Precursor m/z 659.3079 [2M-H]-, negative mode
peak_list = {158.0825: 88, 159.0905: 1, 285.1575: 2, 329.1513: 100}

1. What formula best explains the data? C18H22N2O4
2. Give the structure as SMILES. Cn1cc(CC(=O)N(CC(=O)O)C2CCOCC2)c2ccccc21
3. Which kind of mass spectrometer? Bruker timsTOF Pro 2
4. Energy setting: 20/40/60 eV combined
5. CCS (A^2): 249.1
